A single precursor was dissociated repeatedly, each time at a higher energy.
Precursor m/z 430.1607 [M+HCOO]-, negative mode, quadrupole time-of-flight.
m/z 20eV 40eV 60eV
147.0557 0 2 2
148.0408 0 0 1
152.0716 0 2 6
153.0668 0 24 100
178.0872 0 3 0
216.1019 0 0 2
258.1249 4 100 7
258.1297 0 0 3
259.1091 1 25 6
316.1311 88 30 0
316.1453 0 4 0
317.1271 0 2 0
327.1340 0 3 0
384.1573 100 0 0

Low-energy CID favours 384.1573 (C20H22N3O5-), whereas high-energy CID favours 153.0668 (C7H9N2O2-).
Fragments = 384.1573 C20H22N3O5-, 316.1311 C16H18N3O4-, 259.1091 C14H15N2O3-, 258.1249 C14H16N3O2-, 153.0668 C7H9N2O2-
Formula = C20H23N3O5
Smiles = NC(=O)COc1cccc(CNC(=O)C2CCCCN2C(=O)c2ccco2)c1
Name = N-{[3-(carbamoylmethoxy)phenyl]methyl}-1-(furan-2-carbonyl)piperidine-2-carboxamide
